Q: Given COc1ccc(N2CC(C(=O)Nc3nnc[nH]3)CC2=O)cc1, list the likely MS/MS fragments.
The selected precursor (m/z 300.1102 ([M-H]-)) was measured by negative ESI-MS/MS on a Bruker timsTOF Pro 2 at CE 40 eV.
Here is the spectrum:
Abundant [above 30% of base peak] at m/z 83.0369 [C2H3N4-] 109.0159 [C3HN4O-] 121.0514 [C5H5N4-] 165.0418 [C6H5N4O2-] 201.0440.
Less abundant [5-30%] at m/z 119.0356 [C5H3N4-] 161.0482 [C7H5N4O-] 177.0421 [C7H5N4O2-].
